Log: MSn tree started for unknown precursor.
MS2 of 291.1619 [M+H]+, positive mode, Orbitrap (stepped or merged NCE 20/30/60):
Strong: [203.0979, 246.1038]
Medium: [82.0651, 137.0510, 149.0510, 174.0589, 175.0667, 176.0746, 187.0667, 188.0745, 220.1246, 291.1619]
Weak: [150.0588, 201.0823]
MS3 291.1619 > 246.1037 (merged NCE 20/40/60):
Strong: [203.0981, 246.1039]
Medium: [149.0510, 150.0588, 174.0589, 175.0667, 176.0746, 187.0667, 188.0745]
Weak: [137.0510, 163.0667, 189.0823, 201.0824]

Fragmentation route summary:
C15H20FN4O+ -(C2H7N)-> C13H13FN3O+
Formula: C15H19FN4O
Smiles: CCNC(=O)N1CCC(c2nc3c(F)cccc3[nH]2)CC1
